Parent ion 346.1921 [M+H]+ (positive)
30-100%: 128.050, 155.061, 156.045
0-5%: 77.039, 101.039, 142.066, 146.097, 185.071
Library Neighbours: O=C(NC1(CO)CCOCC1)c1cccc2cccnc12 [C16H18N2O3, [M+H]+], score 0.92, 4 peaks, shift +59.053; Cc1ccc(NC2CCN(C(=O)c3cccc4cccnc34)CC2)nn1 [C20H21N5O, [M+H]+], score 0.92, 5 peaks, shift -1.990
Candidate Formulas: C22H23N3O (+2.1 ppm), C12H21F2N9O (+3.2 ppm), C10H27N5O8 (-3.3 ppm), C15H20FN9 (+6.5 ppm); 37 CHNOPSFCl formulas within 10 ppm
Formula: C22H23N3O
Smiles: C(CCNC(=O)c1cccc2cccnc12)N1CCc2ccccc2C1
Name: N-[3-(1,2,3,4-tetrahydroisoquinolin-2-yl)propyl]quinoline-8-carboxamide
Instrument: Bruker timsTOF Pro 2
Collision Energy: 60 eV
Ccs: 184.5
